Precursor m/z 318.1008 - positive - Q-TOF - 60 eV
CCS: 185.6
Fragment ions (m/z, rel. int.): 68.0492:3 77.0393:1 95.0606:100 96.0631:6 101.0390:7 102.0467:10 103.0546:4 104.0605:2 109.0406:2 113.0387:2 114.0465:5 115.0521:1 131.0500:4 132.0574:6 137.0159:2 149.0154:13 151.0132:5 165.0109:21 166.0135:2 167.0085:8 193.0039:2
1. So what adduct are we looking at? [M+H]+
2. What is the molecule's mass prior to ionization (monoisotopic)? 317.0931
3. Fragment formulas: 165.0109 C9H6ClO+; 149.0154 C9H6Cl+; 131.0500 C9H7O+; 114.0465 C9H6+; 103.0546 C8H7+; 102.0467 C8H6+; 101.0390 C8H5+; 95.0606 C5H7N2+
4. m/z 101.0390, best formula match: C8H5+
5. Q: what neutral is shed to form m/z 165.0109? C7H11N3O
6. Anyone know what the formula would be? C16H16ClN3O2
7. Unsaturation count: 10
8. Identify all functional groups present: amide; benzene ring; pyrazole; aryl chloride
9. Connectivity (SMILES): CN(Cc1cnn(C)c1)C(=O)C1=Cc2cc(Cl)ccc2OC1
